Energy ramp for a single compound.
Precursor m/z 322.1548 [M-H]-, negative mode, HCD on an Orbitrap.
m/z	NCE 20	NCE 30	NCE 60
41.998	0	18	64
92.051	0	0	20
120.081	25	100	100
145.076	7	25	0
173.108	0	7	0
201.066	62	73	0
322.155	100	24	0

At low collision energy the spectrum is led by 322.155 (C19H20N3O2-); at high energy, 120.081 (C8H10N-) takes over.
FRAGMENTS	201.066 C11H9N2O2-; 145.076 C9H9N2-; 120.081 C8H10N-; 92.051 C6H6N-; 41.998 CNO-
FORMULA	C19H21N3O2
NAME	1-(3,5-DIMETHYLPHENYL)-3-(2-OXO-1-PHENYLPYRROLIDIN-3-YL)UREA
SMILES	Cc1cc(C)cc(NC(=O)NC2CCN(c3ccccc3)C2=O)c1
